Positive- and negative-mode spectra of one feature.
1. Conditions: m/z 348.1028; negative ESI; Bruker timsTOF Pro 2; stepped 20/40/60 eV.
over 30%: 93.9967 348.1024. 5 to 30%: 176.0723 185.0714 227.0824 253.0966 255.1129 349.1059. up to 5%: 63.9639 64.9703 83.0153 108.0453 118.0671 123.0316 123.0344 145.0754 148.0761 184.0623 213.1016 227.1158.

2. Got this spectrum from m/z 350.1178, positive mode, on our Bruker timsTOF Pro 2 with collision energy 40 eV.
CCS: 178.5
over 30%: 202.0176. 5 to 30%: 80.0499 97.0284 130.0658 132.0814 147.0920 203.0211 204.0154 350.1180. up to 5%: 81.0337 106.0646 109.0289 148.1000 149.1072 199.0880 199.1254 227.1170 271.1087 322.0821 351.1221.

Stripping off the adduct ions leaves 349.1101 from 348.1028 as [M-H]-, 349.1105 from 350.1178 as [M+H]+.
Question: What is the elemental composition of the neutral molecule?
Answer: C16H19N3O4S
Question: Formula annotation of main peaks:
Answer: from the [M+H]+ precursor, 202.0176 C7H8NO4S+, 147.0920 C9H11N2+, 132.0814 C9H10N+, 130.0658 C9H8N+, 80.0499 C5H6N+
Question: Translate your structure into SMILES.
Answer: CNS(=O)(=O)c1cc(C(=O)N2CCCC2c2ccncc2)c(C)o1
